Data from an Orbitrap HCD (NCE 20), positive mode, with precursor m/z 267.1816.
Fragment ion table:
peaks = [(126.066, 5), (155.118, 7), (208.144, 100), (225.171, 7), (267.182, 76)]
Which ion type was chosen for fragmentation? [M+H]+. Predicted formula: C13H22N4O2. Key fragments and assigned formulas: 225.171 C11H21N4O+; 208.144 C11H18N3O+; 126.066 C5H8N3O+. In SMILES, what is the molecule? CC(=O)NC1CCCCC1Cc1nn(C)c(=O)n1C.
